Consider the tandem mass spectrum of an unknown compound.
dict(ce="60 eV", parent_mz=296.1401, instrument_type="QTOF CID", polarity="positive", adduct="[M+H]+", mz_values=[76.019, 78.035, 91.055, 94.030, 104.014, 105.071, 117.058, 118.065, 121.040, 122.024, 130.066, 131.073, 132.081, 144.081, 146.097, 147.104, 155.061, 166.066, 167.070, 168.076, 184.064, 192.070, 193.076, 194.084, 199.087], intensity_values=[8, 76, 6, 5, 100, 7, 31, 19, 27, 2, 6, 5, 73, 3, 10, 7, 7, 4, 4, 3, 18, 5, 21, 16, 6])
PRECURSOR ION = C17H18N3O2+
FRAGMENTS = 194.084 C13H10N2+, 193.076 C13H9N2+, 132.081 C9H10N+, 121.040 C6H5N2O+, 118.065 C8H8N+, 117.058 C8H7N+, 104.014 C6H2NO+, 78.035 C5H4N+
FORMULA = C17H17N3O2
SMILES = c1(C(=O)N2CCc3cccc(CC)c32)cccc(C(N)=O)n1
